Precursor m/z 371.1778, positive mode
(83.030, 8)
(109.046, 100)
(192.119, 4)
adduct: [M+H]+
formula: C21H23FN2O3
precursor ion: C21H24FN2O3+
fragments: 192.119 C12H15FN+, 109.046 C7H6F+
rdbe: 11
smiles: O=C(NC(C(=O)O)c1ccccc1)C1CCCN(Cc2cccc(F)c2)C1
name: (2S)-2-({1-[(3-fluorophenyl)methyl]piperidin-3-yl}formamido)-2-phenylacetic acid
instrument: Bruker timsTOF Pro 2
collision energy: 60 eV
ccs: 191.0
